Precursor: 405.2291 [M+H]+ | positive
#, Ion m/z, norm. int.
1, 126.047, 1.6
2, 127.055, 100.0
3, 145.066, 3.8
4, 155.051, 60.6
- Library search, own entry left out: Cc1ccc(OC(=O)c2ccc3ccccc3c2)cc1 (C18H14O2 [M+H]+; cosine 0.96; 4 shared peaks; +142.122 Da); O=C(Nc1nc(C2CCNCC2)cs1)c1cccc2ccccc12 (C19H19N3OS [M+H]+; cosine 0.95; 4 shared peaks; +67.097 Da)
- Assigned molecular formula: C24H28N4O2
- What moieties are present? amide; benzene ring; piperidine; pyrazole
- Report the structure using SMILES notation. c12ccccc1c(C(=O)N1CCC(C(=O)Nc3ccn(C(C)(C)C)n3)CC1)ccc2
- MS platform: Bruker timsTOF Pro 2
- CE: 60 eV
- CCS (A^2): 198.3
